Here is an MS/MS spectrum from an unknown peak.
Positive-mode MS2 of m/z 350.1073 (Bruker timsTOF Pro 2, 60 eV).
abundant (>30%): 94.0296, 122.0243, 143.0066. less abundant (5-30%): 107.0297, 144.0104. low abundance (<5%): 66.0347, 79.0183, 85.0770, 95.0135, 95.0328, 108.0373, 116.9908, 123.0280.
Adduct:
[M+H]+
How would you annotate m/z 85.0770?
C4H9N2+
Which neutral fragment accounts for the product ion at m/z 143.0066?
C10H13N3O2
Formula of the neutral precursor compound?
C17H17ClFN3O2
Structure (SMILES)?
c1(CN2CCN(C(=O)c3ccc(=O)[nH]c3)CC2)cc(Cl)ccc1F
